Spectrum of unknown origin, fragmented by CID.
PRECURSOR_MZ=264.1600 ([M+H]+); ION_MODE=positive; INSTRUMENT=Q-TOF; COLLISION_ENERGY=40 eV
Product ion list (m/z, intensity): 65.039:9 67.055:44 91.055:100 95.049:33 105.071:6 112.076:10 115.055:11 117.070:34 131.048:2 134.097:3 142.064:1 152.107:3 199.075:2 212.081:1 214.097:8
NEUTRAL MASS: 263.1521
PRECURSOR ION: C15H22NO3+
FRAGMENTS: 117.070 C9H9+; 91.055 C7H7+; 67.055 C5H7+
DIAGNOSTIC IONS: 91.055 = benzyl/tropylium
FORMULA: C15H21NO3
RDBE: 6
GROUPS: amide; alcohol; benzene ring
NAME: 3-hydroxy-N-[(2S)-1-hydroxy-3-phenylpropan-2-yl]-3-methylcyclobutane-1-carboxamide
SMILES: CC1(O)CC(C(=O)NC(CO)Cc2ccccc2)C1
